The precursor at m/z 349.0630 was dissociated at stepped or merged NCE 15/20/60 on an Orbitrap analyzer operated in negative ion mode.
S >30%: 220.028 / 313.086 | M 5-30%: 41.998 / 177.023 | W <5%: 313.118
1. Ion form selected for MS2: [M+Cl]-
2. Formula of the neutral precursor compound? C16H15ClN4O
3. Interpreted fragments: 313.086 C16H14ClN4O-; 220.028 C10H7ClN3O-; 177.023 C9H6ClN2-; 41.998 CNO-
4. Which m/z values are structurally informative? 41.998 = cyanate
5. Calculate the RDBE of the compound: 11
6. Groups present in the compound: amide, benzene ring, pyrazole, aryl chloride
7. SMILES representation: CC(NC(=O)c1cn[nH]c1-c1cccc(Cl)c1)c1ccc[nH]1
